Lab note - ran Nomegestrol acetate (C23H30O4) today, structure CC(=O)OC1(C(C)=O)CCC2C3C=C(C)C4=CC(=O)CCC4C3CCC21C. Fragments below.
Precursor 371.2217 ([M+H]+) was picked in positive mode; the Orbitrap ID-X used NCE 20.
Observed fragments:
311.200 100 C21H27O2+
293.190 20 C21H25O+
268.182 17 C19H24O+
253.158 23 C18H21O+
251.179 21 C19H23+
209.132 24 C16H17+
175.111 35 C12H15O+
173.096 18 C12H13O+
